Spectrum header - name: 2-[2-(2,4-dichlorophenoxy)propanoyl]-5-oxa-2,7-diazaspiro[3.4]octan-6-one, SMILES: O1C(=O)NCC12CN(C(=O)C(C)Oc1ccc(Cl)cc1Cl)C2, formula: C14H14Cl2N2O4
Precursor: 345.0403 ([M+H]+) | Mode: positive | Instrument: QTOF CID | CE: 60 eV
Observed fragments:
strong (>30%): 84.0448 [C4H6NO+] 100.0396 [C4H6NO2+] 125.0154 [C7H6Cl+] 144.9613 [C6H3Cl2+] 154.0187
medium (5-30%): 82.0294 [C4H4NO+] 85.0527 [C4H7NO+] 89.0388 91.0546 99.0003 [C5H4Cl+] 108.9842 [C6H2Cl+] 155.0820 [C7H11N2O2+]
